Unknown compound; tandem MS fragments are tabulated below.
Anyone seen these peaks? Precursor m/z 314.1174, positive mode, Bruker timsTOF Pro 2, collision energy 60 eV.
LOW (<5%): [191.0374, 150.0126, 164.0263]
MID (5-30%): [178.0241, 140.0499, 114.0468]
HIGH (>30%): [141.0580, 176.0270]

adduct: [M+H]+
formula: C16H16ClN5
smiles: Clc1ccc(CN2CCC(n3ccnn3)C2)c2ncccc12
